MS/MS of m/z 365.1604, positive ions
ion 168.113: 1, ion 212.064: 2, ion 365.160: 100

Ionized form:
[M+H]+
Candidate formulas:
C10H18F2N10O3 (0.0 ppm), C20H20N4O3 (-1.1 ppm), C15H21ClN8O (+1.2 ppm), C17H26F2O4S (+3.1 ppm), C13H26ClN6O2P (-3.3 ppm); 40 CHNOPSFCl formulas within 5 ppm
Candidate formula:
C20H20N4O3
Proposed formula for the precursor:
C20H21N4O3+
Predicted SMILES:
Cc1nccn1-c1ccnc(C(=O)NCCc2ccc3c(c2)OCCO3)c1
Instrument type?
Orbitrap ID-X
Which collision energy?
NCE 20%
